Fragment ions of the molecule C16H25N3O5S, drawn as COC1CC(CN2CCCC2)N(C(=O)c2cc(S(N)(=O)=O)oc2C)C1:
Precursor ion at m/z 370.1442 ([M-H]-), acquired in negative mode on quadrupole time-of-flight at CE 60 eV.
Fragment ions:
77.965 999 NO2S-
78.973 65 HNO2S-
81.034 33 C5H5O-
107.013 45 C6H3O2-
120.046 27 C7H6NO-
143.977 191 C4H2NO3S-
146.061 24 C9H8NO-
148.040 23
174.057 29 C10H8NO2-
291.175 30
